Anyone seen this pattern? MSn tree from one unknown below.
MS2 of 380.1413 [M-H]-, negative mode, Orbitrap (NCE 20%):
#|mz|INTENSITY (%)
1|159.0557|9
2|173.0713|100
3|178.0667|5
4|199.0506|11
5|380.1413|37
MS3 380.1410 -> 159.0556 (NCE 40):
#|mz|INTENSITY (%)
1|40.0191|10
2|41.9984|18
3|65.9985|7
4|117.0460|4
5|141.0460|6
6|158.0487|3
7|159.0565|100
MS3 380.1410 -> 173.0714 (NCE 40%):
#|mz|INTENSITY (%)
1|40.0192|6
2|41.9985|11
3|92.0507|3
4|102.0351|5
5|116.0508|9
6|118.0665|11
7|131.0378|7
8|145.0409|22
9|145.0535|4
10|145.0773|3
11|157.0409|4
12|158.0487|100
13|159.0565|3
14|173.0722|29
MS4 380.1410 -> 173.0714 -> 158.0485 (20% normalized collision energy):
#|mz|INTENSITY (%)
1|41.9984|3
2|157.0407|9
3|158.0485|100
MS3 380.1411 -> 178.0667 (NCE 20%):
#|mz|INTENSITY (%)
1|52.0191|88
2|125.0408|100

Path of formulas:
C21H19FN3O3- -(C12H12FNO2)-> C9H7N2O-
C21H19FN3O3- -(C11H10FNO2)-> C10H9N2O- -(CH3)-> C9H6N2O-
Formula: C21H20FN3O3
Smiles: COc1cc2c(cc1F)CCC2NC(=O)Cn1c(C)nc2ccccc2c1=O
